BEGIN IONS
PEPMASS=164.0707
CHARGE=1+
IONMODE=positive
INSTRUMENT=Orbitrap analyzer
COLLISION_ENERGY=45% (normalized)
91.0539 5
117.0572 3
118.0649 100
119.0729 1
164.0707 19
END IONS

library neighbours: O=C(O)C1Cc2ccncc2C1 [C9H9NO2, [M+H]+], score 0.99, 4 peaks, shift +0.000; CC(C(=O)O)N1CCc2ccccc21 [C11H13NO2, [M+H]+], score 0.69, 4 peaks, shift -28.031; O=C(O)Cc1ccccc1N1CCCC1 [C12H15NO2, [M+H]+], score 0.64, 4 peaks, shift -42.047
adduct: [M+H]+
formula: C9H9NO2
groups: carboxylic acid, pyridine
smiles: C1c2cccnc2CC1C(=O)O
